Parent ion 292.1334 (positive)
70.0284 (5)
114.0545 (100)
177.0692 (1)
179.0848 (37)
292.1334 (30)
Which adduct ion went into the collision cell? [M+H]+
Formula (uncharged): C11H21N3O4S
Which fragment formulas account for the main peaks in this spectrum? 179.0848 C6H15N2O2S+; 114.0545 C5H8NO2+; 70.0284 C3H4NO+
Resolved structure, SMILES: C1CN(C(=O)N2CCN(S(=O)(=O)CC)CC2)CCO1
Which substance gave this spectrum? 4-[4-(ethanesulfonyl)piperazine-1-carbonyl]morpholine
Instrument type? Orbitrap ID-X
Collision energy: NCE 20
